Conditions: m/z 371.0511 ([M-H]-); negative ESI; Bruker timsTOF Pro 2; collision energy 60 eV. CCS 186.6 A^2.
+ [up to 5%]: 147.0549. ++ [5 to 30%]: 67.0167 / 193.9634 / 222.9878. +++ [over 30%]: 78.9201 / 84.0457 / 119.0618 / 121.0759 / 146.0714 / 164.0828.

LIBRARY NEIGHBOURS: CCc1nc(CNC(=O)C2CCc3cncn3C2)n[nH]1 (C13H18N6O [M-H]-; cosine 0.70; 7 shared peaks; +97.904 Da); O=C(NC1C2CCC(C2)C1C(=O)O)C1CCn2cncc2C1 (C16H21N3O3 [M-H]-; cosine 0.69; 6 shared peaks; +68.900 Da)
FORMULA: C17H17BrN4O
FRAGMENTS: 222.9878 C9H8BrN2-; 164.0828 C8H10N3O-; 147.0549 C8H7N2O-; 146.0714 C8H8N3-; 121.0759 C7H9N2-; 119.0618 C7H7N2-; 84.0457 C4H6NO-; 78.9201 Br-
RDBE: 11
SMILES: C1CC(C(=O)NCc2cc3cc(Br)ccc3[nH]2)Cc2cncn21
